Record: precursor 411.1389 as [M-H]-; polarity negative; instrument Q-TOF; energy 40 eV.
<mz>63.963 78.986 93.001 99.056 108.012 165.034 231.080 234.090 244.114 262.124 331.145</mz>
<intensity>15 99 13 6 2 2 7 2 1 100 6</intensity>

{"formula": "C14H28N4O6S2", "precursor_ion": "C14H27N4O6S2-", "smiles": "CCS(=O)(=O)NCC(=O)N1CCCC1CN(C)C(=O)CN(C)S(C)(=O)=O"}
